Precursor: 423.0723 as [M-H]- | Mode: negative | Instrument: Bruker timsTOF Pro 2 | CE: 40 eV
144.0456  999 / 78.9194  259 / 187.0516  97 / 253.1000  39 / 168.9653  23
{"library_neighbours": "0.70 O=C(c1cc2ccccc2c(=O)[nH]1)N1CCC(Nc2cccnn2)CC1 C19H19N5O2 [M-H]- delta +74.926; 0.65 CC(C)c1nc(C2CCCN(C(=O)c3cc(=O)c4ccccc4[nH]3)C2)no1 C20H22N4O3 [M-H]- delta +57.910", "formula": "C22H21BrN2O2", "fragments": "187.0516 C10H7N2O2-; 144.0456 C9H6NO-; 78.9194 Br-", "diagnostic_ions": "78.9194 = bromide", "smiles": "O=C(NC(Cc1cccc(Br)c1)CC1CC1)c1cc2ccccc2c(=O)[nH]1"}
